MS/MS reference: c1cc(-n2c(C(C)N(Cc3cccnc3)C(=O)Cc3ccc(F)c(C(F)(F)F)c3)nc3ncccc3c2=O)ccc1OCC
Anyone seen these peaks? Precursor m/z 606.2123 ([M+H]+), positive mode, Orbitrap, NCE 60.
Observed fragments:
strong (>30%): 268.108
medium (5-30%): 240.077 239.069 135.091 121.039 94.065 93.057 92.049
weak (<5%): 120.067
